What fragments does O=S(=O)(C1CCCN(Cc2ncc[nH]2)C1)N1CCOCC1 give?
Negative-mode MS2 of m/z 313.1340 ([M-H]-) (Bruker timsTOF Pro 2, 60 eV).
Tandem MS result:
- Short: 162.1066 67.0302
- Medium: 150.0224 80.0385 79.0297
- Tall: 96.0569 64.9707 63.9629
Collision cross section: 166.5
